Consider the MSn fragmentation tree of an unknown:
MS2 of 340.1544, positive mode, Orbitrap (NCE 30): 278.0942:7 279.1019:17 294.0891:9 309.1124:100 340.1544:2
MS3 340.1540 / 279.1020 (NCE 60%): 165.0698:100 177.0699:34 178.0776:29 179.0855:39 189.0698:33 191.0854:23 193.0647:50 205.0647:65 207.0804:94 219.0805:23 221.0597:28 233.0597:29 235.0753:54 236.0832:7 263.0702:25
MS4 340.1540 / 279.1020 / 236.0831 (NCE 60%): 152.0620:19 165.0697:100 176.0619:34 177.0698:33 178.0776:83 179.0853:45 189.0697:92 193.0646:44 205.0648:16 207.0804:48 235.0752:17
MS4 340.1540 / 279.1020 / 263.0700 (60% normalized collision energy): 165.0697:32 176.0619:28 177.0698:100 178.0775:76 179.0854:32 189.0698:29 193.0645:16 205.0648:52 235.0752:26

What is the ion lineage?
C20H22NO4+, minus C2H7NO gives C18H15O3+, minus C2H3O gives C16H12O2+
C20H22NO4+, minus C2H7NO gives C18H15O3+, minus CH4 gives C17H11O3+
{"adduct": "[M+H]+", "formula": "C20H21NO4", "name": "Crebanine", "smiles": "COc1ccc2c(c1OC)CC1c3c(cc4c(c3-2)OCO4)CCN1C", "reported_from": "Stephania venosa, Stephania bancroftii and others"}
